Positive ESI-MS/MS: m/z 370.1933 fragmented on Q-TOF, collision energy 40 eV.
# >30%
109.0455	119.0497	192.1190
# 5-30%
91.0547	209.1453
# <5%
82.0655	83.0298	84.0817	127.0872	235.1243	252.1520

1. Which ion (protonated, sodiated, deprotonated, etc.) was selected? [M+H]+
2. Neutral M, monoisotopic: 369.1853
3. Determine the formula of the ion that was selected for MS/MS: C21H25FN3O2+
4. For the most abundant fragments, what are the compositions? 192.1190 C12H15FN+; 109.0455 C7H6F+; 91.0547 C7H7+
5. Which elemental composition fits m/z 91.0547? C7H7+
6. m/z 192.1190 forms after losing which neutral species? C9H10N2O2
7. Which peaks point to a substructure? 109.0455 = fluorobenzyl, 91.0547 = benzyl/tropylium
8. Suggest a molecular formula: C21H24FN3O2
9. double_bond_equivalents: 11
10. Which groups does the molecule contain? tertiary amine; urea; benzene ring; piperidine; aryl fluoride
11. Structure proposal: C1CN(Cc2ccc(F)cc2)CCC1NC(=O)NC1COc2ccccc21
12. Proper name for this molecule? 3-(2,3-dihydro-1-benzofuran-3-yl)-1-{1-[(4-fluorophenyl)methyl]piperidin-4-yl}urea
